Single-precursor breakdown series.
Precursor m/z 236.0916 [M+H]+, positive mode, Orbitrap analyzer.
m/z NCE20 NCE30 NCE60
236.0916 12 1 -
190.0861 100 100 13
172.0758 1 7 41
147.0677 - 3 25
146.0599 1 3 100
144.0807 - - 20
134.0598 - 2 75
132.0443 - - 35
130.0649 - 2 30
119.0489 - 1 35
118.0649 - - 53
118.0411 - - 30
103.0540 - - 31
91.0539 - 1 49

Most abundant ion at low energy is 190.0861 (C11H12NO2+); at high energy it is 146.0599 (C9H8NO+).
{"fragments": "190.0861 C11H12NO2+; 172.0758 C11H10NO+; 147.0677 C9H9NO+; 146.0599 C9H8NO+; 144.0807 C10H10N+; 134.0598 C8H8NO+; 132.0443 C8H6NO+; 130.0649 C9H8N+", "formula": "C12H13NO4", "smiles": "c12ccccc1CN(CC(C)(O)C(=O)O)C2=O"}
